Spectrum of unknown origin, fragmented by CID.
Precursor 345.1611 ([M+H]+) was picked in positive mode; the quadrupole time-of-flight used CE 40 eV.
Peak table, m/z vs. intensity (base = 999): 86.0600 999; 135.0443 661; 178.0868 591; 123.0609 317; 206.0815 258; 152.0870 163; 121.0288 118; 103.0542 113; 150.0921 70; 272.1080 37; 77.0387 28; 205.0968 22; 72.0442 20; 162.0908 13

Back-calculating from [M+H]+, 345.1611 - 1.0073 yields a neutral mass of 344.1538 Da.
Candidates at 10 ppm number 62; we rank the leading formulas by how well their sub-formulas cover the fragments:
C19H21FN2O3 +0.6 ppm, 100%
C12H21FN8OS -1.4 ppm, 100%
C14H22ClFN6O +3.1 ppm, 100%
C13H22FN6O2P +3.6 ppm, 100%
C12H18F2N8O2 +5.1 ppm, 100%
Candidates C19H21FN2O3 and C12H18F2N8O2 share identical fragment coverage; final call C19H21FN2O3 (+0.6 ppm, RDBE 10).
Subformula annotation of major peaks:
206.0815 C11H12NO3+, loss of C8H10FN
178.0868 C10H12NO2+, loss of C9H10FNO
135.0443 C8H7O2+, loss of C11H15FN2O
123.0609 C8H8F+, loss of C11H14N2O3
86.0600 C4H8NO+, loss of C15H14FNO2
Fragment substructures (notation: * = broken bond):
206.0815 *C(=O)c1ccccc1OCC(=O)N(C)C
178.0868 *c1ccccc1OCC(=O)N(C)C
123.0609 *CCc1cccc(F)c1
86.0600 *CC(=O)N(C)C
Hence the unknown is CN(C)C(=O)COc1ccccc1C(=O)NCCc1cccc(F)c1, corresponding to C19H21FN2O3.
